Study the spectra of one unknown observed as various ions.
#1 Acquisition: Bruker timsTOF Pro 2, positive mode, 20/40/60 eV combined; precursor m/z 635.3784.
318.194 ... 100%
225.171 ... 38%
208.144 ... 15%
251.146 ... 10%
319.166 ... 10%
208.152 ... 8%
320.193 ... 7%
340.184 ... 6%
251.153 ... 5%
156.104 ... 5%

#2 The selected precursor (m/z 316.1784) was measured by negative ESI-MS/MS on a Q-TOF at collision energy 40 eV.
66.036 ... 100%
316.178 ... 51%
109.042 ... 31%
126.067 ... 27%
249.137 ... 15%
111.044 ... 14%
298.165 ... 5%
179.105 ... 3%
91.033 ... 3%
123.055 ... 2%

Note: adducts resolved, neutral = 317.1856 from 635.3784 as [2M+H]+; 317.1857 from 316.1784 as [M-H]-.
1. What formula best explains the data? C16H23N5O2
2. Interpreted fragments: from the [M-H]- precursor, 298.165 C16H20N5O-, 249.137 C12H17N4O2-, 126.067 C5H8N3O-, 109.042 C5H5N2O-, 66.036 C4H4N-
3. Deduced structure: Cn1nc(CC2CCCCC2NC(=O)c2ccc[nH]2)n(C)c1=O
